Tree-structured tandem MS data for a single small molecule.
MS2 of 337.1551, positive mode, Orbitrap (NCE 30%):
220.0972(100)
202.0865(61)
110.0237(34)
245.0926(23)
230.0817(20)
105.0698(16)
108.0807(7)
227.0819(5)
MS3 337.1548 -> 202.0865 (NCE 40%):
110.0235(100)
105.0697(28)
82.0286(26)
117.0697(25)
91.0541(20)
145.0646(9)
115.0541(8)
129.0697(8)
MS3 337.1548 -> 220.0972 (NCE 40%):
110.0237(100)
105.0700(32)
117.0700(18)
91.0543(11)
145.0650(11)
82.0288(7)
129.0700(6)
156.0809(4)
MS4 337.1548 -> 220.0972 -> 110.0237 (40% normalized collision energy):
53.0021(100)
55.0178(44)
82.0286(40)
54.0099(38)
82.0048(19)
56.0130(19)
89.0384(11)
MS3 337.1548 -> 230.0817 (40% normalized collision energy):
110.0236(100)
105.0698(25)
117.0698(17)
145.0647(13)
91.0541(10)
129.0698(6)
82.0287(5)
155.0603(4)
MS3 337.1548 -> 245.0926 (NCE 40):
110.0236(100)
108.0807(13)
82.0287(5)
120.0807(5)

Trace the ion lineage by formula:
C20H21N2O3+ -(C8H9NO)-> C12H12NO2+
C20H21N2O3+ -(C7H9N)-> C13H12NO3+
C20H21N2O3+ -(C7H8)-> C13H13N2O3+
- Adduct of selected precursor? [M+H]+
- Identify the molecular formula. C20H20N2O3
- What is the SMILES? Cc1cccc(NC(=O)CN2C(=O)C3C4C=CC(C5CC45)C3C2=O)c1
